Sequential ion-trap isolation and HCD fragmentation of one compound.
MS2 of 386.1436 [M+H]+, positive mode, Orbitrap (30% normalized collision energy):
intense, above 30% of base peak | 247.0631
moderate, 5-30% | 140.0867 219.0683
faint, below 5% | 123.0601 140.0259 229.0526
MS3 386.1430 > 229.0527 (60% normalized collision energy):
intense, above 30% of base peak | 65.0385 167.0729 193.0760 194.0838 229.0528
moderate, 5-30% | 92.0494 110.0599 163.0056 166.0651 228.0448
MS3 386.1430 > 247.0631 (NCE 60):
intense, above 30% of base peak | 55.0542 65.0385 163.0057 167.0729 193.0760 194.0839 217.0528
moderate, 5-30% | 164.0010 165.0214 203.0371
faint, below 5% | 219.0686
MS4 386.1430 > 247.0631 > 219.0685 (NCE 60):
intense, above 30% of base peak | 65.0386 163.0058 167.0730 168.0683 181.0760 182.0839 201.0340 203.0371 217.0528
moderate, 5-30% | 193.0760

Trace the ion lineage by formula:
C21H22ClFN3O+ -(C8H12FNO)-> C13H10ClN2+
C21H22ClFN3O+ -(C8H10FN)-> C13H12ClN2O+ -(CO)-> C12H12ClN2+
formula	C21H21ClFN3O
smiles	N#Cc1cc(Cl)ccc1N1CCC(C(=O)NCCc2ccccc2F)CC1
